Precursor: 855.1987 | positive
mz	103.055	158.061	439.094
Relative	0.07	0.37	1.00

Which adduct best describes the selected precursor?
[2M+Na]+
Best-fit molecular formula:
C20H20N2O6S
List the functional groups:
ester; methoxy; sulfonamide; benzene ring
Proposed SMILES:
COc1ccc(C(=O)OCc2ncc(-c3ccccc3)o2)cc1S(=O)(=O)N(C)C
So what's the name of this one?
(5-phenyl-1,3-oxazol-2-yl)methyl 3-(dimethylsulfamoyl)-4-methoxybenzoate
Instrument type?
Bruker timsTOF Pro 2
Which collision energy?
60 eV
CCS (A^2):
269.4
